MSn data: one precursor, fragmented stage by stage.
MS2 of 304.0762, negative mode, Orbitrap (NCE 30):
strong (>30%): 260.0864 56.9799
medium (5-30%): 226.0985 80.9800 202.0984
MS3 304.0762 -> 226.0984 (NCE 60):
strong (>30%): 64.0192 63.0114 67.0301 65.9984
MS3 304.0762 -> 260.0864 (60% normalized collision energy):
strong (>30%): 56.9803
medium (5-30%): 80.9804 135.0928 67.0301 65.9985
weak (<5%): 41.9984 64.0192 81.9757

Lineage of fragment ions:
C14H14N3O3S- -(CO2)-> C13H14N3OS-
Q: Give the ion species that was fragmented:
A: [M-H]-
Q: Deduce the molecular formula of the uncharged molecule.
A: C14H15N3O3S
Q: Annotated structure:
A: O=C(O)c1csc(NC(=O)c2ccn(C3CCCC3)n2)c1
